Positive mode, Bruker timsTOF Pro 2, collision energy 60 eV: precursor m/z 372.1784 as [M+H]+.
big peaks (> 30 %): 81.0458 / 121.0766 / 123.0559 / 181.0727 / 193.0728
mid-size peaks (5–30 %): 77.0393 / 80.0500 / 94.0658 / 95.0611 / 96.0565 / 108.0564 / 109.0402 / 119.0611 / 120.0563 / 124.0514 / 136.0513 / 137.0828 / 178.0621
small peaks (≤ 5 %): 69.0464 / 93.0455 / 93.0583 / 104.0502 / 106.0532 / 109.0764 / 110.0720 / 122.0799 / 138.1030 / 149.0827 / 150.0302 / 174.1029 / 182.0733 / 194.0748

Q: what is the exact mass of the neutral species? 371.1706. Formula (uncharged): C17H21N7O3. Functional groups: amide, pyrrolidine, imidazole, pyrazole, pyrimidine. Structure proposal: Cn1c(=O)c2c(ncn2CCC(=O)N2CCCC2c2ccn[nH]2)n(C)c1=O.
